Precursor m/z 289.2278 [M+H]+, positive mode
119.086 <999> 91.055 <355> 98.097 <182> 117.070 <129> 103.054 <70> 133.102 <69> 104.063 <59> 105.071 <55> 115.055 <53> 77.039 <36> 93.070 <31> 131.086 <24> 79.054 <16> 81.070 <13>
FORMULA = C18H28N2O
FRAGMENTS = 119.086 C9H11+, 117.070 C9H9+, 103.054 C8H7+, 98.097 C6H12N+, 91.055 C7H7+
DIAGNOSTIC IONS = 91.055 = benzyl/tropylium; 77.039 = phenyl
SMILES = CNCC1CCCN(C(=O)CCc2ccc(C)cc2C)C1
NAME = 3-(2,4-dimethylphenyl)-1-{3-[(methylamino)methyl]piperidin-1-yl}propan-1-one
INSTRUMENT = Bruker timsTOF Pro 2
COLLISION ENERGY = 60 eV
CCS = 164.0
